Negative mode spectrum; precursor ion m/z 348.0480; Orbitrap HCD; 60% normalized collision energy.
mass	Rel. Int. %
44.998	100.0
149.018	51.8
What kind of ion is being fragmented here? [M+HCOO]-
Possible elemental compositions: C14H13N3OS2 (-0.7 ppm), C12H15FNO3PS (+1.2 ppm), C10H16ClF2NO3S (-3.1 ppm), C22H6FN (+4.5 ppm), C9H13F3NO5P (+4.8 ppm); 28 CHNOPSFCl formulas within 5 ppm
Candidate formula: C14H13N3OS2
Fragment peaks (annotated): 149.018 C7H5N2S-
Putative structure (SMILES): O=C(NCCn1ccc(-c2ccsc2)n1)c1ccsc1
